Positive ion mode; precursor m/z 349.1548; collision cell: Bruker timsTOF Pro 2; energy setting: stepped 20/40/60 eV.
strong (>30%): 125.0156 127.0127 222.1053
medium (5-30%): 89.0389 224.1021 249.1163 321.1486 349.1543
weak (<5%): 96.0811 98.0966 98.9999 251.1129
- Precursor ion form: [M+H]+
- What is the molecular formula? C16H21ClN6O
- SMILES: O=C(Cn1cnnn1)NCC1CCN(Cc2ccccc2Cl)CC1
